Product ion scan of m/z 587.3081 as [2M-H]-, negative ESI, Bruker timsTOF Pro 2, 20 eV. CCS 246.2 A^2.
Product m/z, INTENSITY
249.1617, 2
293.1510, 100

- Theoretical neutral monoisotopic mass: 294.1580
- Suggest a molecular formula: C15H22N2O4
- Product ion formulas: 293.1510 C15H21N2O4-
- Groups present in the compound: carboxylic acid, amide, pyridine
- What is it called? (2R)-2-{[2-hydroxy-6-(2-methylpropyl)pyridin-4-yl]formamido}-3-methylbutanoic acid
- In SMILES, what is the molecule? CC(C)Cc1cc(C(=O)NC(C(=O)O)C(C)C)cc(O)n1
